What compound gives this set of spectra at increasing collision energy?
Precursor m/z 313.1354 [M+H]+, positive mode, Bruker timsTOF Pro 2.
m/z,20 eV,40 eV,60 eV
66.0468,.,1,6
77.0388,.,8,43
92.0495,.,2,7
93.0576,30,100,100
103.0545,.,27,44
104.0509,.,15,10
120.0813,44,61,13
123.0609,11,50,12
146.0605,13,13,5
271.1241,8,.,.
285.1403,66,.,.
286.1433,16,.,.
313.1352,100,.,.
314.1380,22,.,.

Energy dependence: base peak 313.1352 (C18H18FN2O2+) at low CE -> 93.0576 (C6H7N+) at high CE.
FORMULA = C18H17FN2O2
SMILES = O=C1CC(Nc2ccccc2)C(=O)N1CCc1ccccc1F
